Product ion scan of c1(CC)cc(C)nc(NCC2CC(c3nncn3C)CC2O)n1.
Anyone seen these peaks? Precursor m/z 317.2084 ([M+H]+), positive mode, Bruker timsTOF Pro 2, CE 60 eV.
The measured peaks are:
- Intense (30-100%): 77.039 [C6H5+]; 79.055 [C6H7+]; 84.056 [C3H6N3+]; 94.065 [C6H8N+]; 121.076 [C7H9N2+]; 138.103 [C7H12N3+]; 146.072 [C8H8N3+]; 147.079; 150.103 [C8H12N3+]; 162.103 [C9H12N3+]
- Moderate (5-30%): 93.058 [C6H7N+]; 97.064 [C6H9O+]; 104.050 [C7H6N+]; 108.081; 110.072 [C5H8N3+]; 120.056 [C6H6N3+]; 123.079; 134.072 [C7H8N3+]; 135.079; 160.087 [C9H10N3+]
CCS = 174.6
